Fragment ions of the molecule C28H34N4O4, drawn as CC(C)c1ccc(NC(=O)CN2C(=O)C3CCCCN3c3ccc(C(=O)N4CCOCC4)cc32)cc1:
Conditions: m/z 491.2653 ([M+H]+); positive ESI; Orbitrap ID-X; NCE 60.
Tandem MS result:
High (above 30% of base peak): 300.171 [C17H22N3O2+]
Mid (5-30%): 269.092 [C15H13N2O3+] / 272.139 [C15H18N3O2+] / 312.170 [C18H22N3O2+] / 404.197 [C24H26N3O3+]
Low (below 5%): 114.054 [C5H8NO2+] / 213.102 [C13H13N2O+] / 215.117 / 232.108 [C12H14N3O2+] / 233.115 / 246.123 [C13H16N3O2+] / 285.149
